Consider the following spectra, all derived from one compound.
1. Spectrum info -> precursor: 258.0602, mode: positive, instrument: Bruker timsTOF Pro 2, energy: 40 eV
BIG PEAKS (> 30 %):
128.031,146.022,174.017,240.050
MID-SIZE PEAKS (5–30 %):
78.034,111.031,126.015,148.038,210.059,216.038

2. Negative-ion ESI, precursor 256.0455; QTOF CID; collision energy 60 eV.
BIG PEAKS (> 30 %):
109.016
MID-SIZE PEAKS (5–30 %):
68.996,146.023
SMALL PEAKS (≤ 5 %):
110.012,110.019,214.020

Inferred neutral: 257.0529 from 258.0602 as [M+H]+; 257.0528 from 256.0455 as [M-H]-
Chemical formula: C9H6F3N5O. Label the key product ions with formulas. from the [M-H]- precursor, 146.023 C6H3F3N-; 109.016 C3HN4O-; 68.996 CF3-. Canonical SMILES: O=C(Nc1nnc[nH]1)c1ccc(C(F)(F)F)nc1.
